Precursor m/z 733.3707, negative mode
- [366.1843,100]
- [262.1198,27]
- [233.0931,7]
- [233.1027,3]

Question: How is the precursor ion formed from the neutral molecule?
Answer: [2M-H]-
Question: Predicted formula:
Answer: C21H25N3O3
Question: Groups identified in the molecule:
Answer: amide, lactam, benzene ring, pyridine
Question: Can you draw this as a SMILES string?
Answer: CCCn1cc(NC(=O)C2CC(=O)N(CCc3ccccc3)C2)ccc1=O
Question: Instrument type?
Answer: Bruker timsTOF Pro 2
Question: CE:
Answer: 20/40/60 eV combined
Question: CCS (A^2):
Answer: 271.8
